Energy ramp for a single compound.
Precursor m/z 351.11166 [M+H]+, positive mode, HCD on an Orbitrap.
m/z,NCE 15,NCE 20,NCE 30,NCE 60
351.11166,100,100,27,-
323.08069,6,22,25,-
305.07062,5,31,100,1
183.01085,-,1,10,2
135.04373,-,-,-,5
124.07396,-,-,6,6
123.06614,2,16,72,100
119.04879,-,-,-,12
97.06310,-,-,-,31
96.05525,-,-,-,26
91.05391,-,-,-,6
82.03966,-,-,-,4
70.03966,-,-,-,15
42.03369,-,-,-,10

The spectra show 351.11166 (C15H19N4O4S+) as the strongest signal at low energy, with 123.06614 (C5H7N4+) taking its place at high energy.
{"formula": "C15H18N4O4S", "smiles": "CCOC(=O)c1cc(S(=O)(=O)N2CCn3cnnc3C2)ccc1C", "name": "ethyl 2-methyl-5-{5H,6H,7H,8H-[1,2,4]triazolo[4,3-a]pyrazine-7-sulfonyl}benzoate"}
